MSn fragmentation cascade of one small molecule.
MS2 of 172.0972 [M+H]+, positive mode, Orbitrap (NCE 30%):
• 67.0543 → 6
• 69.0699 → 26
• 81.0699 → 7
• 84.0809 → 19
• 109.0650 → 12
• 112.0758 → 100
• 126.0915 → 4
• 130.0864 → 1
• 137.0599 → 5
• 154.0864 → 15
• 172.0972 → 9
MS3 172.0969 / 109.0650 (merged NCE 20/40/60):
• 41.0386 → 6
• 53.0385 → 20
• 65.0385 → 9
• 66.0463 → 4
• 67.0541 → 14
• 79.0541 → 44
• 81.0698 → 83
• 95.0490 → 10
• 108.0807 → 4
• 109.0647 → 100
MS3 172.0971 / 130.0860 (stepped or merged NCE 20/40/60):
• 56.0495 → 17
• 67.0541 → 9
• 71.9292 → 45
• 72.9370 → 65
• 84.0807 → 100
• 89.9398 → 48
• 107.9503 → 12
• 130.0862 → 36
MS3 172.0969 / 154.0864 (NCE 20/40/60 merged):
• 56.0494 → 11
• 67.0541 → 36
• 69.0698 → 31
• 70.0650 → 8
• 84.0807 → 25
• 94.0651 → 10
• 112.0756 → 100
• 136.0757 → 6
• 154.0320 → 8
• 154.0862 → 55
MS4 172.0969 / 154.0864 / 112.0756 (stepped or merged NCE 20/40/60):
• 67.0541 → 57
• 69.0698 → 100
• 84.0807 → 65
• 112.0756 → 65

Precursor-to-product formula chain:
C8H14NO3+, minus CH5NO2 gives C7H9O+
C8H14NO3+, minus C2H2O gives C6H12NO2+
C8H14NO3+, minus H2O gives C8H12NO2+, minus C2H2O gives C6H10NO+
Formula: C8H13NO3
Name: 2-(7-oxoazepan-2-yl)acetic acid
Smiles: C1CCC(CC(=O)O)NC(=O)C1
